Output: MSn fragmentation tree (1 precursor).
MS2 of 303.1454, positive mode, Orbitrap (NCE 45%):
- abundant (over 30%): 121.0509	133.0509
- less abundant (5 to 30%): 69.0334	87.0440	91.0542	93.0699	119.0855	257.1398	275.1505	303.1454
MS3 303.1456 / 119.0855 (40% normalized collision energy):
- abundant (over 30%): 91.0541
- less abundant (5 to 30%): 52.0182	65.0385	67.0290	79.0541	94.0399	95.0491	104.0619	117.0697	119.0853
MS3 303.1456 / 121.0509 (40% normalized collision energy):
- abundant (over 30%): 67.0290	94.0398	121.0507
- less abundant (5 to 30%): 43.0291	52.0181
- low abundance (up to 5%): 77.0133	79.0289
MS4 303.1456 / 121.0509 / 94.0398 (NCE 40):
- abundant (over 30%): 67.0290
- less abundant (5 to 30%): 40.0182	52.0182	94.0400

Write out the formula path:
C15H19N4O3+, minus C6H8N4O3 gives C9H11+
C15H19N4O3+, minus C10H14O3 gives C5H5N4+, minus CHN gives C4H4N3+
ADDUCT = [M+H]+
FORMULA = C15H18N4O3
SMILES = O=C(O)C1CCC(C2CCN(c3ncncc3C#N)CC2)O1
